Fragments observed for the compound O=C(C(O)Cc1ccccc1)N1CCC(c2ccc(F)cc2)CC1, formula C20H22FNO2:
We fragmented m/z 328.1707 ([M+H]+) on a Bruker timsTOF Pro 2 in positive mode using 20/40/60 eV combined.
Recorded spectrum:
strong (>30%): 109.045 135.061 163.092 180.119 206.098 328.171
medium (5-30%): 103.055 123.061
Collision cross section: 181.4
